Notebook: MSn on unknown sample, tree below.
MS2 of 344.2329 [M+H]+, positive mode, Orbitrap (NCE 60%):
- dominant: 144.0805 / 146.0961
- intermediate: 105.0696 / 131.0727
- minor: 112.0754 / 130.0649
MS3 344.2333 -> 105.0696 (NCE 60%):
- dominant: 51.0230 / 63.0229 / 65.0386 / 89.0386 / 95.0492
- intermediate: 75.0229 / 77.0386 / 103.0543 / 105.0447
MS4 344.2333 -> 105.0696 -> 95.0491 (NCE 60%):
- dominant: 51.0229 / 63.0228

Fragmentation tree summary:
C20H30N3O2+ -(C12H21N3O2)-> C8H9+
Formula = C20H29N3O2
Smiles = CC(C)C(=O)N1CCC(C(=O)NC2CN(C)Cc3ccccc32)CC1
